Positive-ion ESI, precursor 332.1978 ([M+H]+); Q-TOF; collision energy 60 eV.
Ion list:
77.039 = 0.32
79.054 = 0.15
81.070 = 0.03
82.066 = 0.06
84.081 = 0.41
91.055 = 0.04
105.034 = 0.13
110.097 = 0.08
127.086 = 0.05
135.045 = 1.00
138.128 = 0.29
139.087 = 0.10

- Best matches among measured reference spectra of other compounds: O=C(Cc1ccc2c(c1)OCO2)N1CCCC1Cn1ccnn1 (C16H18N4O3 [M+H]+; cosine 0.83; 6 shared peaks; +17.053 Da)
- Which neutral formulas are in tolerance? C13H28F3N3OS (0.0 ppm), C16H30NO4P (-2.2 ppm), C18H25N3O3 (+2.8 ppm), C14H29F3NO2P (+5.2 ppm); 23 CHNOPSFCl formulas within 10 ppm
- Which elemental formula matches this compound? C18H25N3O3
- Any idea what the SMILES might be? O=C(NCc1cccc2c1OCO2)NC1CCN(CC2CC2)CC1
- Compound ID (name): 3-[(1,3-dioxaindan-4-yl)methyl]-1-[1-(cyclopropylmethyl)piperidin-4-yl]urea
